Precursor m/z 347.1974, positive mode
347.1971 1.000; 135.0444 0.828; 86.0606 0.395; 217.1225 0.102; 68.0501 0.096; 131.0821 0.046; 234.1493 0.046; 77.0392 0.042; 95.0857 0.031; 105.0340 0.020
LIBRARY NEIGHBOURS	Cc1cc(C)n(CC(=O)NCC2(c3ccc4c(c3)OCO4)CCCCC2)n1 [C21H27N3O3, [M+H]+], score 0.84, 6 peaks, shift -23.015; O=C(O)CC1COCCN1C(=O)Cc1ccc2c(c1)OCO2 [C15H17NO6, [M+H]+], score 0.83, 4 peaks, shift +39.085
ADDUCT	[M+H]+
NEUTRAL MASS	346.1893
CANDIDATE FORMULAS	C22H25F3 (-2.1 ppm), C10H28FN6O4P (+2.2 ppm), C19H26N2O4 (+2.5 ppm), C15H30F3O3P (+4.8 ppm); 39 CHNOPSFCl formulas within 10 ppm
FORMULA	C19H26N2O4
FRAGMENTS	234.1493 C14H20NO2+; 217.1225 C14H17O2+; 135.0444 C8H7O2+; 131.0821 C5H11N2O2+; 95.0857 C7H11+; 86.0606 C4H8NO+; 77.0392 C6H5+; 68.0501 C4H6N+
RDBE	8
SMILES	c12cc(C3(CNC(=O)C4CC(O)CN4)CCCCC3)ccc1OCO2
INSTRUMENT	Bruker timsTOF Pro 2
COLLISION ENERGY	stepped 20/40/60 eV
CCS	186.1
